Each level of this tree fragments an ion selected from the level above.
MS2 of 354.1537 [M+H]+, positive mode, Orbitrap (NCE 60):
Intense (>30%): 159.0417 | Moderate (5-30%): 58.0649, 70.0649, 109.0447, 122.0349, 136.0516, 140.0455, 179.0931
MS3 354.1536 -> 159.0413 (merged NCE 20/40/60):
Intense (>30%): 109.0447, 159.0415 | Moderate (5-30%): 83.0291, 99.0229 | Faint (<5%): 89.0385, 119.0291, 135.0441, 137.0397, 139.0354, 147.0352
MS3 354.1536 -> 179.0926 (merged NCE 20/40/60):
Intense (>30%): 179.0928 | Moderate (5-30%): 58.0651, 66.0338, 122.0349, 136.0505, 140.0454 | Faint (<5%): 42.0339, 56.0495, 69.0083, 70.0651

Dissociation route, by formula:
C16H19F3N5O+ -(C8H13N5O)-> C8H6F3+
C16H19F3N5O+ -(C8H8F3N)-> C8H11N4O+
Question: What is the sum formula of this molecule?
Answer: C16H18F3N5O
Question: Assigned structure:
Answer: C(=O)(NCc1ccccc1C(F)(F)F)Nc1cc2n(n1)CCN(C)C2
